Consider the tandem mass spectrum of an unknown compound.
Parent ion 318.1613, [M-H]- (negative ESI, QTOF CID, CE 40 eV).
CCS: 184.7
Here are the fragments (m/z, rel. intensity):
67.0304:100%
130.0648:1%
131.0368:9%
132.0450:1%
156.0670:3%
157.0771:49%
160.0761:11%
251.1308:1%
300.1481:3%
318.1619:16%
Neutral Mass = 319.1685
Precursor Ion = C20H20N3O-
Fragments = 160.0761 C10H10NO-; 157.0771 C10H9N2-; 156.0670 C10H8N2-; 131.0368 C8H5NO-; 67.0304 C3H3N2-
Formula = C20H21N3O
Rdbe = 12
Groups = amide; benzene ring; imidazole
Smiles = CCCc1ccccc1NC(=O)c1cccc(Cn2ccnc2)c1
Name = 3-[(1H-imidazol-1-yl)methyl]-N-(2-propylphenyl)benzamide
